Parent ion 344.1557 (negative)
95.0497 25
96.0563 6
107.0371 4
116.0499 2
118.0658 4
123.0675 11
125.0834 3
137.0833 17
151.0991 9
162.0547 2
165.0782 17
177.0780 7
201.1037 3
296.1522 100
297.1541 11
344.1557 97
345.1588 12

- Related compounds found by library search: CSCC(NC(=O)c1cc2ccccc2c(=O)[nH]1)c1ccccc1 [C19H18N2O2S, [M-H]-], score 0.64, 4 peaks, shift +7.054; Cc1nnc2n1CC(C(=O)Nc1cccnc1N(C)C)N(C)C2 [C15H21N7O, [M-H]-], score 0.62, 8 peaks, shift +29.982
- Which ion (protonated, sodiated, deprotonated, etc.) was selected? [M-H]-
- Formulas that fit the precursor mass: C17H23N5OS (+1.9 ppm), C11H26Cl2FN7 (+5.5 ppm), C10H28N5O4PS (+8.7 ppm), C16H22F3N3O2 (-10.0 ppm); 45 CHNOPSFCl formulas within 10 ppm
- Deduce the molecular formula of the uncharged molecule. C17H23N5OS
- Any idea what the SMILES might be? CSCCc1ccccc1NC(=O)C1Cn2c(C)nnc2CN1C
- What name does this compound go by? 3,7-dimethyl-N-{2-[2-(methylsulfanyl)ethyl]phenyl}-5H,6H,7H,8H-[1,2,4]triazolo[4,3-a]pyrazine-6-carboxamide
- MS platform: Bruker timsTOF Pro 2
- Collision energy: stepped 20/40/60 eV
- Collision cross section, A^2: 183.7
